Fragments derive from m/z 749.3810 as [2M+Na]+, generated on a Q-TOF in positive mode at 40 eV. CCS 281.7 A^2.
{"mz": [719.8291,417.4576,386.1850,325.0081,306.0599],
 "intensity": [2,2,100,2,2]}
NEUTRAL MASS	363.1947
FORMULA	C22H25N3O2
